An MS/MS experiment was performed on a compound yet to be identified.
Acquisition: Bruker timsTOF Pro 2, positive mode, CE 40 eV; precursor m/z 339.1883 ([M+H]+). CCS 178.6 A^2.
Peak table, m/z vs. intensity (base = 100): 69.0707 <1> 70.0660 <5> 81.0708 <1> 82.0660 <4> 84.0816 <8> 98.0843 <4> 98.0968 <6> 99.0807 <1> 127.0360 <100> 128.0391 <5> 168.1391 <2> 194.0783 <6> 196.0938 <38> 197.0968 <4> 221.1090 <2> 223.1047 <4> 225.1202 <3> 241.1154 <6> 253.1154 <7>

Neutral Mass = 338.1806
Precursor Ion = C18H25F2N2O2+
Formula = C18H24F2N2O2
Rdbe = 7
Smiles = c1cc(F)cc(F)c1CN1CCCC(NC(C)C2CCOC2)C1=O
